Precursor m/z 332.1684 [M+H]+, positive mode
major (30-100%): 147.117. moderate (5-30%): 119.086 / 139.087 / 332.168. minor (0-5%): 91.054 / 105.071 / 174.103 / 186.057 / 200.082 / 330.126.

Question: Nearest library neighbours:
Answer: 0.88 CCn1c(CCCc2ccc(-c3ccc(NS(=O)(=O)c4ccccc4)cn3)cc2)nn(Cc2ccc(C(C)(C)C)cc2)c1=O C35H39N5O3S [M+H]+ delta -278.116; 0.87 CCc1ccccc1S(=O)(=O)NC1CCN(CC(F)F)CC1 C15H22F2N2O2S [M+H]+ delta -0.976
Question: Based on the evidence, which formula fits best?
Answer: C19H25NO2S
Question: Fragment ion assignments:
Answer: 147.117 C11H15+, 119.086 C9H11+
Question: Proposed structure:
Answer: O=S(C)(=O)c1ccc(CNC(C)Cc2ccc(C)cc2C)cc1
Question: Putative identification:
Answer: [1-(2,4-dimethylphenyl)propan-2-yl][(4-methanesulfonylphenyl)methyl]amine
Question: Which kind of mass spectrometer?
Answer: Bruker timsTOF Pro 2
Question: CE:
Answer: 20 eV
Question: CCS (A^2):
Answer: 177.0
